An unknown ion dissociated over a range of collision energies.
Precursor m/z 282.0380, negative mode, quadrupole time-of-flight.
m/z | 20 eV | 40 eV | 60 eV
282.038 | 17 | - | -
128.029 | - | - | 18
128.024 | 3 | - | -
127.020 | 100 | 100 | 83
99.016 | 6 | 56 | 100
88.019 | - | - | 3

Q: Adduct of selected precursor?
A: [M-H]-
Q: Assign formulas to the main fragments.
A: 128.029 C4H6N3S-
Q: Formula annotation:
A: C11H13N3O2S2
Q: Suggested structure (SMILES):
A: CCc1nnc(SCc2cc(C(=O)OC)cs2)[nH]1
